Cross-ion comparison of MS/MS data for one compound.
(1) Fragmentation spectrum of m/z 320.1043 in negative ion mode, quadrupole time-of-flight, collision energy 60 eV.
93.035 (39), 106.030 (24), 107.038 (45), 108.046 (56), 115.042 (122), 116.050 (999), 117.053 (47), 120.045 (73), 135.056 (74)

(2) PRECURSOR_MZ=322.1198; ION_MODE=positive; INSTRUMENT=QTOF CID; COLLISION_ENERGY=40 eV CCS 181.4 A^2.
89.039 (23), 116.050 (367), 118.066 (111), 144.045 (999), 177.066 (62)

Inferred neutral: 321.1116 from 320.1043 as [M-H]-; 321.1125 from 322.1198 as [M+H]+
formula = C18H15N3O3
fragments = from the [M-H]- precursor, 135.056 C7H7N2O-; 120.045 C7H6NO-; 116.050 C8H6N-; 108.046 C6H6NO-; 107.038 C6H5NO-
smiles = CN1C(=O)COc2ccc(NC(=O)c3ccc4[nH]ccc4c3)cc21
